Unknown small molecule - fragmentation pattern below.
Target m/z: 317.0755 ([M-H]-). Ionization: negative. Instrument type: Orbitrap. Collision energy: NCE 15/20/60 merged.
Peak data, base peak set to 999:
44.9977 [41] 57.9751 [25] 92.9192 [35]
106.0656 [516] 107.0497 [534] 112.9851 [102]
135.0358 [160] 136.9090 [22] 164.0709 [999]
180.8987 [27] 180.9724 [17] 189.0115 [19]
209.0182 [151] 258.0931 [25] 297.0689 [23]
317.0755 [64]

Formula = C16H15FN2O2S
Groups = amide; aniline nitrogen; benzene ring; aryl fluoride
Name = N-[(2-fluorophenyl)carbamothioyl]-2-(2-methylphenoxy)acetamide
Smiles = Cc1ccccc1OCC(=O)NC(=S)Nc1ccccc1F
